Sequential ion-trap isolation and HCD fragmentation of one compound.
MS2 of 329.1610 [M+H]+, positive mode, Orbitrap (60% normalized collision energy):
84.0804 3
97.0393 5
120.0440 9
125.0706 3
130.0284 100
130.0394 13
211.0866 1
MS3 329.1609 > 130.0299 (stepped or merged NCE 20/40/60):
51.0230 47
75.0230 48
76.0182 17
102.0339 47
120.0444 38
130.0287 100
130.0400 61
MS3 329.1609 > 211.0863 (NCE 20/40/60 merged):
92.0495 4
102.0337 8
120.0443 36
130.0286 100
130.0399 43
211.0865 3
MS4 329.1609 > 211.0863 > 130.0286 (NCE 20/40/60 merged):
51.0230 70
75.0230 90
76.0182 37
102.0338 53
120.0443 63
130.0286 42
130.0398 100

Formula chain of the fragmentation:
C17H21N4O3+ -(C4H10N2O2)-> C13H11N2O+ -(C5H7N)-> C8H4NO+
Anyone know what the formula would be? C17H20N4O3. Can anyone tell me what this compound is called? 3-[(3aR,7aS)-1-(2-methoxyethyl)-2-oxo-octahydro-1H-imidazo[4,5-c]pyridine-5-carbonyl]benzonitrile. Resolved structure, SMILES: COCCN1C(=O)NC2CN(C(=O)c3cccc(C#N)c3)CCC21.
